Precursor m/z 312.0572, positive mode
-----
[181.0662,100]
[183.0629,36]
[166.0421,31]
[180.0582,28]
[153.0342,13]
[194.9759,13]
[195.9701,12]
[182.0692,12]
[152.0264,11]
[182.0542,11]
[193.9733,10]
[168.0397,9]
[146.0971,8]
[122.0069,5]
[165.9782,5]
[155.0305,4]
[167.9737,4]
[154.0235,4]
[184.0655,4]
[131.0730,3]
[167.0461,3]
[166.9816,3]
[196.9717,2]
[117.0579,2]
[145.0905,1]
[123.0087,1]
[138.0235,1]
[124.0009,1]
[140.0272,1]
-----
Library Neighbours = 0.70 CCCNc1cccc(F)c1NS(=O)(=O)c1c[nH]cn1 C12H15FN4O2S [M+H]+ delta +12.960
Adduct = [M+H]+
Neutral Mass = 311.0495
Formula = C13H14ClN3O2S
Smiles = O=S(=O)(c1c[nH]cn1)N1CCCCc2cc(Cl)ccc21
Instrument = Bruker timsTOF Pro 2
Collision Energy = 40 eV
Ccs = 171.3
